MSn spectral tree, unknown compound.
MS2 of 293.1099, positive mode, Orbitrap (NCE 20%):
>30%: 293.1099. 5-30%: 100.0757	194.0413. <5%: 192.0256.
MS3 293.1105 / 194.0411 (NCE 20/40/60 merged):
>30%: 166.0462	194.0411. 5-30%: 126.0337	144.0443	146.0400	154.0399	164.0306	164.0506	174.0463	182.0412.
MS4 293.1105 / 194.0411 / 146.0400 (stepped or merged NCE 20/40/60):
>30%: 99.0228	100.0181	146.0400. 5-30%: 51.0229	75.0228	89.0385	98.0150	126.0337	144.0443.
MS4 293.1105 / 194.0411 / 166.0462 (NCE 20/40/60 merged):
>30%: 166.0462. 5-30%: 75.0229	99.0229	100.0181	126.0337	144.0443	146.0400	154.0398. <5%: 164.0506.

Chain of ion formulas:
C15H15F2N2O2+, minus C5H9NO gives C10H6F2NO+, minus CHFO gives C9H5FN+
C15H15F2N2O2+, minus C5H9NO gives C10H6F2NO+, minus CO gives C9H6F2N+
{"adduct": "[M+H]+", "formula": "C15H14F2N2O2", "smiles": "O=C(c1cnc2c(F)ccc(F)c2c1)N1CCCC(O)C1"}
